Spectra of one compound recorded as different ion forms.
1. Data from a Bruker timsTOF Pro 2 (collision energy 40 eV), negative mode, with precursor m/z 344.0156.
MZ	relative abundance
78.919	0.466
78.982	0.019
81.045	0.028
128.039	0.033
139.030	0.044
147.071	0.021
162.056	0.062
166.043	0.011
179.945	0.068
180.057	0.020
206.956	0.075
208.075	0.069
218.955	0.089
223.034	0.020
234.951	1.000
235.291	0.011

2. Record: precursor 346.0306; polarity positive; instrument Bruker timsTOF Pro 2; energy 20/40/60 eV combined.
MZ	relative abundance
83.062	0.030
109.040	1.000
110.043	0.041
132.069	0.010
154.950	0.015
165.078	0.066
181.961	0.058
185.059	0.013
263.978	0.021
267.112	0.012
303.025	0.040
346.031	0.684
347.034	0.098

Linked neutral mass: 345.0229 from 344.0156 as [M-H]-; 345.0233 from 346.0306 as [M+H]+
Question: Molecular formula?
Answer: C14H12BrN5O
Question: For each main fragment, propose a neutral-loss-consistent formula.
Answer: from the [M+H]+ precursor, 109.040 C5H5N2O+
Question: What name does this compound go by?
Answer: N-[1-(2-bromophenyl)-1H-pyrazol-4-yl]-1-methyl-1H-pyrazole-5-carboxamide
Question: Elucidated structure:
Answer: Cn1nccc1C(=O)Nc1cnn(-c2ccccc2Br)c1
